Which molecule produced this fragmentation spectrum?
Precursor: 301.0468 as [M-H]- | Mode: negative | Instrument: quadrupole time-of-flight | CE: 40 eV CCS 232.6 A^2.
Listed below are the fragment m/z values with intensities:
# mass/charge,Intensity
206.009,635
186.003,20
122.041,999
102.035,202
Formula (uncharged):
C12H12F2N2O3S
Putative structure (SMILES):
O=S(=O)(NCCc1cnoc1)c1ccc(C(F)F)cc1
